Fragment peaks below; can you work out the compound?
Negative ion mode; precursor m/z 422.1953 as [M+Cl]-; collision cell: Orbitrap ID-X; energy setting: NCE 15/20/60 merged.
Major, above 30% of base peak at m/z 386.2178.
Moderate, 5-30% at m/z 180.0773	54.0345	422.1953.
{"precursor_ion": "C20H29ClN5O3-", "formula": "C20H29N5O3", "rdbe": "9", "class": "Diazinanes / Piperazines", "groups": "methoxy, tertiary amine, aniline nitrogen, benzene ring, piperazine, pyrimidine", "smiles": "COc1ccccc1N1CCN(CCCNc2cc(=O)n(C)c(=O)n2C)CC1", "name": "urapidil"}
